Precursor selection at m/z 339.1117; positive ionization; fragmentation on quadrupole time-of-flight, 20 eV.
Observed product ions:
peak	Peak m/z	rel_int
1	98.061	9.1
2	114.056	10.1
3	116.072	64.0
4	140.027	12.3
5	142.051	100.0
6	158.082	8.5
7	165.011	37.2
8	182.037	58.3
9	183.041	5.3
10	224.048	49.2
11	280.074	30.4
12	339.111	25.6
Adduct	[M+H]+
Neutral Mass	338.1033
Precursor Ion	C16H20ClN2O4+
Fragments	280.074 C14H15ClNO3+, 224.048 C11H11ClNO2+, 182.037 C9H9ClNO+, 165.011 C9H6ClO+, 142.051 C6H8NO3+, 140.027 C7H7ClN+, 116.072 C5H10NO2+, 114.056 C5H8NO2+
Formula	C16H19ClN2O4
Rdbe	8
Groups	carboxylic acid, amide, benzene ring, pyrrolidine, aryl chloride
Name	1-[3-(4-chlorophenyl)-3-acetamidopropanoyl]pyrrolidine-3-carboxylic acid
Smiles	CC(=O)NC(CC(=O)N1CCC(C(=O)O)C1)c1ccc(Cl)cc1
